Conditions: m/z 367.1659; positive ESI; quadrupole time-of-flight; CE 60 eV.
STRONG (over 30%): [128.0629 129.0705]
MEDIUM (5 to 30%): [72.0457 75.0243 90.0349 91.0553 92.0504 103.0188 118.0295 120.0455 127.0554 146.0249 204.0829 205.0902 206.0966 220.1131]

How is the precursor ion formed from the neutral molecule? [M+H]+
Neutral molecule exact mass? 366.1580
Formula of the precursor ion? C21H23N2O4+
Write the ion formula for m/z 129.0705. C10H9+
Neutral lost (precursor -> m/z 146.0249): C13H19NO2
Which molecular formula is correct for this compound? C21H22N2O4
What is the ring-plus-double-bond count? 12
What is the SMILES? CN(C)C(=O)c1cccc(NC(=O)CC2(C(=O)O)Cc3ccccc3C2)c1
